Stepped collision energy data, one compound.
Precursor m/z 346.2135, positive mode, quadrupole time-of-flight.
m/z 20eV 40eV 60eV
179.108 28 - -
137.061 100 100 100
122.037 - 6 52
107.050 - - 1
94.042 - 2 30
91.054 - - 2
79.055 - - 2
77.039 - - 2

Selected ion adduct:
[M+H]+
Note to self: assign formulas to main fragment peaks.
179.108 C11H15O2+; 137.061 C8H9O2+; 94.042 C4H4N3+
Proposed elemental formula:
C19H27N3O3
Inferred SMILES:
COc1cc(CNc2nnc(CC3CCCC3)o2)ccc1OC(C)C
